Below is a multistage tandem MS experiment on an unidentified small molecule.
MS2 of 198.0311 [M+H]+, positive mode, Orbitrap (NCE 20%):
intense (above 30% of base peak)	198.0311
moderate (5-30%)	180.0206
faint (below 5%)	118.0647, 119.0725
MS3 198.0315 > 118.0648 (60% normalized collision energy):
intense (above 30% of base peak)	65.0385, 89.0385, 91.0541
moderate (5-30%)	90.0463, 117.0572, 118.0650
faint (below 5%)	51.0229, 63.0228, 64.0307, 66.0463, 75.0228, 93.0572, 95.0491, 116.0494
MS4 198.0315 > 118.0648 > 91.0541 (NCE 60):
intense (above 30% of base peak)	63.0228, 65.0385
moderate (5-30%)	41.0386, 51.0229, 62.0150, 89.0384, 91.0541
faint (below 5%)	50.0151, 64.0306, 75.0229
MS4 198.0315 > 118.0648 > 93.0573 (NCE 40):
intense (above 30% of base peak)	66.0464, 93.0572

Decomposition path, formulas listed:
C9H9ClNO2+ -(CHClO2)-> C8H8N+ -(CHN)-> C7H7+
C9H9ClNO2+ -(CHClO2)-> C8H8N+ -(C2H)-> C6H7N+
1. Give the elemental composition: C9H8ClNO2
2. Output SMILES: c1(Cl)cc2c(cc1C(=O)O)CCN2
